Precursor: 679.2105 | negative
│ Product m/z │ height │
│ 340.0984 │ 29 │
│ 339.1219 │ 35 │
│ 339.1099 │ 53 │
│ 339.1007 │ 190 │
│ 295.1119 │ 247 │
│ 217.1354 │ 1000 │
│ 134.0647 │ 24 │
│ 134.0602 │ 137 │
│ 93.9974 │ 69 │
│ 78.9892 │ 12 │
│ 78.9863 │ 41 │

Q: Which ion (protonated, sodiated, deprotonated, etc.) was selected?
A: [2M-H]-
Q: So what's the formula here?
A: C15H20N2O5S
Q: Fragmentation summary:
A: 295.1119 C14H19N2O3S-; 217.1354 C13H17N2O-; 134.0602 C8H8NO-; 93.9974 CH4NO2S-; 78.9863 CH3O2S-
Q: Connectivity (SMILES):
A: Cc1cc(C(=O)O)cc(C(=O)NCC2CCN(S(C)(=O)=O)C2)c1
Q: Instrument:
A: Bruker timsTOF Pro 2
Q: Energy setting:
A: 60 eV
Q: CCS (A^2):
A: 258.0
